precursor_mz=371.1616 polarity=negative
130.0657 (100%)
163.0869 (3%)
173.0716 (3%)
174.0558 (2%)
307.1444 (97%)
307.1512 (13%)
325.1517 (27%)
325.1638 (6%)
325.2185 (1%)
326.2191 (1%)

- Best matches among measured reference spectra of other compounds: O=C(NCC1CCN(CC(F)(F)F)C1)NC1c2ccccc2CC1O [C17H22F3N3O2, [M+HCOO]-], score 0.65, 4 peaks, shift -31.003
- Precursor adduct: [M+HCOO]-
- What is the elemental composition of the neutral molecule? C19H22N2O3
- Report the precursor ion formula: C20H23N2O5-
- The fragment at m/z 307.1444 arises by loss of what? CH4O3
- Groups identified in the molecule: alcohol; methoxy; urea; benzene ring
- Structure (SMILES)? COc1cccc(CCNC(=O)NC2c3ccccc3CC2O)c1
- Instrument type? Bruker timsTOF Pro 2
- Collision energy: 20 eV
- CCS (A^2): 186.7
